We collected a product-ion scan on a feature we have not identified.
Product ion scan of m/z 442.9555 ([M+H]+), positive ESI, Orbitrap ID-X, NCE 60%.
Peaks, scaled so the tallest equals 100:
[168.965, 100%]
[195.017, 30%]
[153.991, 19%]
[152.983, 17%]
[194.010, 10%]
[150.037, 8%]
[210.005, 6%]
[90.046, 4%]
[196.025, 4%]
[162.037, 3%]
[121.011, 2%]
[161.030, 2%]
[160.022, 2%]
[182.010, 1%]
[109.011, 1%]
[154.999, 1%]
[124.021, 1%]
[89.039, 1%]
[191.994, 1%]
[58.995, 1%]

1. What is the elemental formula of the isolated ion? C16H16BrN2O2S3+
2. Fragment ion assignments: 195.017 C9H9NS2+, 194.010 C9H8NS2+, 168.965 C7H6Br+
3. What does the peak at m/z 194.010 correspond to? C9H8NS2+
4. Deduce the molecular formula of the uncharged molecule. C16H15BrN2O2S3
5. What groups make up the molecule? sulfonamide, benzene ring, thiophene, thiazole, aryl bromide
6. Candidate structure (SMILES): Cc1nc(-c2cc(S(=O)(=O)NCc3ccc(Br)cc3)c(C)s2)cs1
